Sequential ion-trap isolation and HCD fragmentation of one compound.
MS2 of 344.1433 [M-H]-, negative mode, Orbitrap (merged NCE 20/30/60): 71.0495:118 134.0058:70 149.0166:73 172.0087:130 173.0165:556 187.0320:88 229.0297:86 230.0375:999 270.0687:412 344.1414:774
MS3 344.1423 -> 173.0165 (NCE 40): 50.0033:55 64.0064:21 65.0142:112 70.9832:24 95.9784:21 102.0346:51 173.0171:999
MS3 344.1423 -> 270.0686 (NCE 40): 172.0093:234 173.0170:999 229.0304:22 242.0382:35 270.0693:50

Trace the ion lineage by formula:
C18H22N3O2S- -(C9H17NO2)-> C9H5N2S-
1. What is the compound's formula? C18H23N3O2S
2. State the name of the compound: (Chimeric precursor selection)
3. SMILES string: c1ccc2sc(C3=C(N)N(CCCOCCCC)CC3=O)nc2c1
